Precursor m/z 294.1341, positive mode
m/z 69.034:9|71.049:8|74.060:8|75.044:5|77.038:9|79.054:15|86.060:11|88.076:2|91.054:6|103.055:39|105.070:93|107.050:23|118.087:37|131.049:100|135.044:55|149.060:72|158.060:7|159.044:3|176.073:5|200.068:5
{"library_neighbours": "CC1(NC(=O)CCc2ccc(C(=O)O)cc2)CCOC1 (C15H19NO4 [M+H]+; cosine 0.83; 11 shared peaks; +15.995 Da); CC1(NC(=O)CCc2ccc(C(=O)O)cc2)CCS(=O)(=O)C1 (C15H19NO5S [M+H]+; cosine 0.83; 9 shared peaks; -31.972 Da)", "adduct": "[M+H]+", "candidate_formulas": "C11H15F4N5 (+1.6 ppm), C15H19NO5 (+1.7 ppm), C12H20FNO6 (-2.2 ppm); 22 CHNOPSFCl formulas within 10 ppm", "formula": "C15H19NO5", "fragments": "149.060 C9H9O2+; 135.044 C8H7O2+; 131.049 C9H7O+; 118.087 C5H12NO2+; 107.050 C7H7O+; 105.070 C8H9+; 103.055 C8H7+; 79.054 C6H7+", "rdbe": "7", "name": "rac-4-(2-{[(3R,4R)-4-methoxyoxolan-3-yl]carbamoyl}ethyl)benzoic acid", "smiles": "c1cc(C(=O)O)ccc1CCC(=O)NC1COCC1OC", "instrument": "Bruker timsTOF Pro 2", "collision_energy": "40 eV", "ccs": "162.2"}
